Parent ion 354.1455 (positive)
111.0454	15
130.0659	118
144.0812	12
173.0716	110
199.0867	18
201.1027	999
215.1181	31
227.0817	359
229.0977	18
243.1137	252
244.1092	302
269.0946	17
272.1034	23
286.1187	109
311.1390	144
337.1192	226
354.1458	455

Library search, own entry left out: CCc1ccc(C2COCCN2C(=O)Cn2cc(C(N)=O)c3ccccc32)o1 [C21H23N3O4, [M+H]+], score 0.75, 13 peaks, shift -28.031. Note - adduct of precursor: [M+H]+. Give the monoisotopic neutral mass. 353.1376. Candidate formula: C19H19N3O4. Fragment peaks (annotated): 244.1092 C13H14N3O2+, 227.0817 C13H11N2O2+, 201.1027 C12H13N2O+. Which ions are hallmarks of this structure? 130.0659 = indolylmethyl (quinolinium). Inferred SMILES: NC(=O)c1cn(CC(=O)N2CCOCC2c2ccco2)c2ccccc12. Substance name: 1-{2-[3-(furan-2-yl)morpholin-4-yl]-2-oxoethyl}-1H-indole-3-carboxamide. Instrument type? Bruker timsTOF Pro 2. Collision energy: 20 eV. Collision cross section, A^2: 186.2.
